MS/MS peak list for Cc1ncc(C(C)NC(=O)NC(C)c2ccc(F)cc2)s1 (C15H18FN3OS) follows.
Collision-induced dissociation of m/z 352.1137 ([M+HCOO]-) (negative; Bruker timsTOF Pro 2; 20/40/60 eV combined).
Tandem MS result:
{"peak_mz": [306.109, 141.049, 207.094, 98.007, 164.052, 126.001, 100.023],
 "y": [100, 36, 20, 8, 8, 7, 3]}
